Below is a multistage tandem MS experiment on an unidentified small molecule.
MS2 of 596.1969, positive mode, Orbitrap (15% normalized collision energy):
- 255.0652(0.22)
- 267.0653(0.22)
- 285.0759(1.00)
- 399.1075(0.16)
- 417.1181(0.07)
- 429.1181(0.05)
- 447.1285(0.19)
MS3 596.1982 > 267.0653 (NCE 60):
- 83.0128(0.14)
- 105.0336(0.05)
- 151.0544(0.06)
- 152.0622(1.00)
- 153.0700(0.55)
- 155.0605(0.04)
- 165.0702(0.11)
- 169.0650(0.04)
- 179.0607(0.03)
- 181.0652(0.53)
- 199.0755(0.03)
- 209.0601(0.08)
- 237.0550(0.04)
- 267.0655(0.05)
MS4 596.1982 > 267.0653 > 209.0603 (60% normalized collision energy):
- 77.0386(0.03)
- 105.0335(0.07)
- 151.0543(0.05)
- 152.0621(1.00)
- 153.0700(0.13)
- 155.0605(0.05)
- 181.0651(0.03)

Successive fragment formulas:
C27H34NO14+ -(C11H23NO10)-> C16H11O4+ -(C2H2O2)-> C14H9O2+
ADDUCT	[M+NH4]+
FORMULA	C27H30O14
SMILES	COc1c(CO)c(OC2OC(COC3OCC(O)C(O)C3O)C(O)C(O)C2O)cc2c1C(=O)c1ccccc1C2=O
NAME	damnacanthol-3-O-beta-primeveroside
MAIN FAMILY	Rubiaceae
